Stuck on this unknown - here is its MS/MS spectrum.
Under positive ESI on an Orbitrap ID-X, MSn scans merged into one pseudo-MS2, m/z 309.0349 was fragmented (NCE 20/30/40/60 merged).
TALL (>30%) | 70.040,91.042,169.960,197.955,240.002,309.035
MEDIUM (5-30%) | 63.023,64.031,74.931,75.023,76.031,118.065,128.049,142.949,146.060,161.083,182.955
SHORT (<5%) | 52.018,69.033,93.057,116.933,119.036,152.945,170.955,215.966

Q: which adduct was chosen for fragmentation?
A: [M+H]+
Q: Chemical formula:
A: C12H13BrN4O
Q: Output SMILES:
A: CC(CC(=O)Nc1ccc(Br)cc1)n1cncn1
